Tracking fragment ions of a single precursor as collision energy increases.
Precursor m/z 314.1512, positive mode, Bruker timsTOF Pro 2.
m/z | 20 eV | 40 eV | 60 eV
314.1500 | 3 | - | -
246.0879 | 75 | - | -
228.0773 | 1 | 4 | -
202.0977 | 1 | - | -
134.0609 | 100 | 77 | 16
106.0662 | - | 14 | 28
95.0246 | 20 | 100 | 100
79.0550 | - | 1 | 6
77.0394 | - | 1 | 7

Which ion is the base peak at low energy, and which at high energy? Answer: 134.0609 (C8H8NO+) and 95.0246 (C4H3N2O+), respectively.
Q: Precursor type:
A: [M+H]+
Q: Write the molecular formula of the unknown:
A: C17H19N3O3
Q: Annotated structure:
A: Cc1cc(NC(=O)c2ccnn2C2CCCC2)ccc1C(=O)O
